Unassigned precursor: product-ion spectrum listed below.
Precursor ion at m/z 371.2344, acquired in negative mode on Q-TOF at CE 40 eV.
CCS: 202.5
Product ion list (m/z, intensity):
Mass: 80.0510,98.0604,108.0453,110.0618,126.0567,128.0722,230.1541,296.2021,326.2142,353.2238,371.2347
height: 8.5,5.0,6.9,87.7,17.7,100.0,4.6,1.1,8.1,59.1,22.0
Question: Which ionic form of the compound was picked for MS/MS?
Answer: [M-H]-
Question: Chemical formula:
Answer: C22H32N2O3
Question: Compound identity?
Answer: 4-{[(5,5,8,8-tetramethyl-5,6,7,8-tetrahydronaphthalen-2-yl)formamido]methyl}oxane-4-carboxamide
Question: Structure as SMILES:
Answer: C(N)(=O)C1(CNC(=O)c2ccc3c(c2)C(C)(C)CCC3(C)C)CCOCC1
